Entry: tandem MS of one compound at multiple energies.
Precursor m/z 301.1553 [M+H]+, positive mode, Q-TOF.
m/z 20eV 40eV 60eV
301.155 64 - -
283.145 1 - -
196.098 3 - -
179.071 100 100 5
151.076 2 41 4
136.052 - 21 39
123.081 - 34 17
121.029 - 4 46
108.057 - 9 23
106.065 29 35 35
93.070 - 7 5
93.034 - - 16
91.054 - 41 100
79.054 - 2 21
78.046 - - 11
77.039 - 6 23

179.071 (C10H11O3+) dominates at low energy and 91.054 (C7H7+) at high energy.
1. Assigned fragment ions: 179.071 C10H11O3+; 151.076 C9H11O2+; 136.052 C8H8O2+; 123.081 C8H11O+; 108.057 C7H8O+; 106.065 C7H8N+; 91.054 C7H7+; 77.039 C6H5+
2. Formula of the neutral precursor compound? C17H20N2O3
3. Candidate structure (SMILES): COc1cc(C(=O)NCCc2ccccn2)cc(OC)c1C
